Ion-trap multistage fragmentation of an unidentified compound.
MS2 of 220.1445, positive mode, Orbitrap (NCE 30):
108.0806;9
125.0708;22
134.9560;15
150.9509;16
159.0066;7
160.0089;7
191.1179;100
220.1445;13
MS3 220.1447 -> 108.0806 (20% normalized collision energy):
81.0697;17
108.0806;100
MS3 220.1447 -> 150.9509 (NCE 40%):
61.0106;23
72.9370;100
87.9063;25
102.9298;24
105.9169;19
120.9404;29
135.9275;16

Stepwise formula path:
C12H18N3O+ -(C5H8N2O)-> C7H10N+
Adduct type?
[M+H-H2O]+
Identify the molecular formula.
C12H19N3O2
Structure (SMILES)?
CCn1cc2c(n1)C(O)CC1(CCNCC1)O2
